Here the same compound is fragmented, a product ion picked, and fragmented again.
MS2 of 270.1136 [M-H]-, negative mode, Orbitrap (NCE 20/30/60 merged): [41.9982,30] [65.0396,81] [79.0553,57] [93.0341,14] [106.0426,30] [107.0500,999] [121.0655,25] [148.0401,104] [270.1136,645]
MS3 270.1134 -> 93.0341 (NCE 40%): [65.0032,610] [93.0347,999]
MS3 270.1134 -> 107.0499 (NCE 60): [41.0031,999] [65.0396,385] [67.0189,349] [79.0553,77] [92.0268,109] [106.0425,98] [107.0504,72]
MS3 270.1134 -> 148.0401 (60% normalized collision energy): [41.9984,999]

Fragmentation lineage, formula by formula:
C16H16NO3- -(C10H11NO2)-> C6H5O-
C16H16NO3- -(C9H9NO2)-> C7H7O-
C16H16NO3- -(C8H10O)-> C8H6NO2-
{"formula": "C16H17NO3", "smiles": "COc1cccc(CNC(=O)Cc2cccc(O)c2)c1"}
